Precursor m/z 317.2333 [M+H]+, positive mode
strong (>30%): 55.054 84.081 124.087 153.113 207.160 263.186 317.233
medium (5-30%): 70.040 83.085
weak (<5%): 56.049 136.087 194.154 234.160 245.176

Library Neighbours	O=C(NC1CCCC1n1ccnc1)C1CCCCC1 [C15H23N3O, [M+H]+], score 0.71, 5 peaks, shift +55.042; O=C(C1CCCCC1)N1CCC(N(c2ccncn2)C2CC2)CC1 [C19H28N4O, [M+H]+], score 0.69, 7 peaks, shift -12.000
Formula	C18H28N4O
Smiles	O=C(CC1CCCC1)N1CCCCC1c1nncn1CC1CC1
Name	2-CYCLOPENTYL-1-{2-[4-(CYCLOPROPYLMETHYL)-4H-1,2,4-TRIAZOL-3-YL]PIPERIDIN-1-YL}ETHAN-1-ONE
Instrument	Orbitrap ID-X
Collision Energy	merged NCE 20/30/60
